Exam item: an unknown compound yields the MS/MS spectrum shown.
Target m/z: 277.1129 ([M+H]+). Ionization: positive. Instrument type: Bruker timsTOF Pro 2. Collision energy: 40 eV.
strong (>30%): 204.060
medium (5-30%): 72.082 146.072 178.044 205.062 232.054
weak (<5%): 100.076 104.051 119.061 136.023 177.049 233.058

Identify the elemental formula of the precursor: C13H17N4OS+. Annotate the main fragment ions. 204.060 C10H10N3S+; 178.044 C8H8N3S+; 146.072 C8H8N3+. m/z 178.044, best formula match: C8H8N3S+. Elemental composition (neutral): C13H16N4OS. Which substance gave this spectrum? N,N-dimethyl-2-[(1-phenyl-1H-1,2,4-triazol-3-yl)sulfanyl]propanamide. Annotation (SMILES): CC(Sc1ncn(-c2ccccc2)n1)C(=O)N(C)C.
